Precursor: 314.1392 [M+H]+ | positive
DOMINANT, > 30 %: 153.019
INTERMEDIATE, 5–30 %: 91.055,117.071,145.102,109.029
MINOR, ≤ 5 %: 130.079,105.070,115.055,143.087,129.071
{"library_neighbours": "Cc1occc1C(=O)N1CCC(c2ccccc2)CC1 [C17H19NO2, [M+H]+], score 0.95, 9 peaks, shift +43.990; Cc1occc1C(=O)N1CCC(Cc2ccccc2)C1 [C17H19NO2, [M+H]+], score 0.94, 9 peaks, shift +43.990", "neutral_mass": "313.1314", "candidate_formulas": "C18H19NO4 (+1.6 ppm), C12H21F2NO6 (-5.7 ppm), C13H25F2NOS2 (-8.4 ppm); 37 CHNOPSFCl formulas within 10 ppm", "formula": "C18H19NO4", "fragments": "153.019 C7H5O4+; 145.102 C11H13+; 117.071 C9H9+; 109.029 C6H5O2+; 91.055 C7H7+", "smiles": "c1(C)cc(C(=O)O)oc1C(=O)NCC(c1ccccc1)C1CC1", "instrument": "Bruker timsTOF Pro 2", "collision_energy": "40 eV", "ccs": "176.1"}
